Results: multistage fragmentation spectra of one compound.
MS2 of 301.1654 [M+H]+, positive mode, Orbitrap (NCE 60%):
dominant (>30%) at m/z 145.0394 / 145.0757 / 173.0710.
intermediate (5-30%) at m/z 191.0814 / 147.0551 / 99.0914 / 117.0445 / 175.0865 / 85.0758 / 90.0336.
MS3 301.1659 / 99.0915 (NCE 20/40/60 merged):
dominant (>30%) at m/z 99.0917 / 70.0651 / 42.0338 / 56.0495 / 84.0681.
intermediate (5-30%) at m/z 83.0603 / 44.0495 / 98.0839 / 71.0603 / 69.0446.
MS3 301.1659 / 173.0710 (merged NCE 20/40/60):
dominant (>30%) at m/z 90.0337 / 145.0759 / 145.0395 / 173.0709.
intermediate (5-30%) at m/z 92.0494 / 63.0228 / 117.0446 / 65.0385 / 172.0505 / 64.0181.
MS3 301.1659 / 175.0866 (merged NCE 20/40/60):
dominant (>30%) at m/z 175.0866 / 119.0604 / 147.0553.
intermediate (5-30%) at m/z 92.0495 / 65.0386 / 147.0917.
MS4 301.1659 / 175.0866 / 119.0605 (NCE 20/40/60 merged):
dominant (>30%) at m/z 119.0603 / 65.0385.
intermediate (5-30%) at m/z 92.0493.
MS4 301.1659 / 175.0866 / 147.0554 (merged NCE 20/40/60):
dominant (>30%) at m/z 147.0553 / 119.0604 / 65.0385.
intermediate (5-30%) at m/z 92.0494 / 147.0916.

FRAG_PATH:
C16H21N4O2+, minus C11H10N2O2 gives C5H11N2+
C16H21N4O2+, minus C6H12N2O gives C10H9N2O+
C16H21N4O2+, minus C6H10N2O gives C10H11N2O+, minus C3H4O gives C7H7N2+
C16H21N4O2+, minus C6H10N2O gives C10H11N2O+, minus C2H4 gives C8H7N2O+
FORMULA: C16H20N4O2
SMILES: CCn1c(=O)c(C(=O)N2CCN(C)CC2)nc2ccccc21
NAME: 1-ETHYL-3-(4-METHYLPIPERAZINE-1-CARBONYL)-1,2-DIHYDROQUINOXALIN-2-ONE
